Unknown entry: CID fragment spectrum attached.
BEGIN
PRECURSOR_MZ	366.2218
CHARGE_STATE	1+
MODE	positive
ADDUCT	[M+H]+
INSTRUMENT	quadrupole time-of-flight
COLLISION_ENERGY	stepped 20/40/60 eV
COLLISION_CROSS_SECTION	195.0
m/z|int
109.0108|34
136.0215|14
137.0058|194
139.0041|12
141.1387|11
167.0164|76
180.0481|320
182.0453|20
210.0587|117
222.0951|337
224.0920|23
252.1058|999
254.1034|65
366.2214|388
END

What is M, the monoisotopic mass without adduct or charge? 365.2137. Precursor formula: C19H32N3O2S+. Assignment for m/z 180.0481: C9H10NOS+. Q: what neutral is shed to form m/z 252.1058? C6H14N2. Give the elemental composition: C19H31N3O2S. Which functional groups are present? amide; tertiary amine; piperazine; thiophene. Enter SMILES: CCCN(CCN1CCN(CC)CC1)C(=O)c1cc2c(s1)CCOC2. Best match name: N-[2-(4-ethylpiperazin-1-yl)ethyl]-N-propyl-4H,6H,7H-thieno[3,2-c]pyran-2-carboxamide.
